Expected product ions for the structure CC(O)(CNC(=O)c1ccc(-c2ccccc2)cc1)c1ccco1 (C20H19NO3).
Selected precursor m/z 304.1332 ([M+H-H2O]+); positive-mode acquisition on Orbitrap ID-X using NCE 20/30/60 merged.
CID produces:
152.0617 13 C12H8+
153.0694 39 C12H9+
171.0802 2
181.0646 100 C13H9O+
304.1332 11 C20H18NO2+
